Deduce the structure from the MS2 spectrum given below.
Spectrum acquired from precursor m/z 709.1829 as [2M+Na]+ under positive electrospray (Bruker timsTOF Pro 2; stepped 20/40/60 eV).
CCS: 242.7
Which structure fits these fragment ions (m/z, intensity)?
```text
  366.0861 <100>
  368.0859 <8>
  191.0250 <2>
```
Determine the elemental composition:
C15H16F3N3OS
Identified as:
3-[(2,5-dimethyl-1,3-thiazol-4-yl)methyl]-1-methyl-1-[(3,4,5-trifluorophenyl)methyl]urea
Structure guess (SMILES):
Cc1nc(CNC(=O)N(C)Cc2cc(F)c(F)c(F)c2)c(C)s1
